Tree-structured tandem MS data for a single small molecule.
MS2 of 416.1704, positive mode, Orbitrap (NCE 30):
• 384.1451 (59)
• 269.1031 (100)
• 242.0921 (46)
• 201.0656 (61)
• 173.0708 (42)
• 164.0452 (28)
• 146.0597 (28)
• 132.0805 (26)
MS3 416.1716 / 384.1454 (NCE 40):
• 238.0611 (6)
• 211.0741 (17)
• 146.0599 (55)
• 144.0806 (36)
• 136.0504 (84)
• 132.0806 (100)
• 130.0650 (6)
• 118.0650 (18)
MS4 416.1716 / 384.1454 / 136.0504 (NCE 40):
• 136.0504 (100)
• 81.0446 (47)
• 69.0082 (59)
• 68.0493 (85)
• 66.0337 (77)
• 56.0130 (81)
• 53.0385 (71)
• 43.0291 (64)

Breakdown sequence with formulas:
C23H22N5O3+, minus CH4O gives C22H18N5O2+
1. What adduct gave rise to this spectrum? [M+H]+
2. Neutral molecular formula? C23H21N5O3
3. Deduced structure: c1ccc2c(c1)N(C(=O)Cn1nc3cc(COC)nc(-c4ccccc4)n3c1=O)CC2
